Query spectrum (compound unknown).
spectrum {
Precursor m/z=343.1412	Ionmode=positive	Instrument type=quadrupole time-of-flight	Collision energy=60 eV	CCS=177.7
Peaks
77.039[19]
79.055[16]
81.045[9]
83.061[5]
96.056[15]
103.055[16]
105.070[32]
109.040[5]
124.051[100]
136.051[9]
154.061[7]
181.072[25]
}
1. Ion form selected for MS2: [M+H]+
2. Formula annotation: C17H18N4O4
3. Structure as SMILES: Cn1c(=O)c2c(ncn2CC(=O)OCCc2ccccc2)n(C)c1=O
